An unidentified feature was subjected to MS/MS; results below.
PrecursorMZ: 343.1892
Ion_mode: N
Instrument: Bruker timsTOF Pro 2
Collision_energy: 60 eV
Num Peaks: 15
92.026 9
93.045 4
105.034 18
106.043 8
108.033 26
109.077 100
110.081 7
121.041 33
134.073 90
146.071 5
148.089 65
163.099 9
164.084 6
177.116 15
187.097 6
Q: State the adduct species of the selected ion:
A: [M-H]-
Q: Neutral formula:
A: C17H24N6O2
Q: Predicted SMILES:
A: CCCc1[nH]ncc1C(=O)N1CCOC(c2ccnc(N(C)C)n2)C1
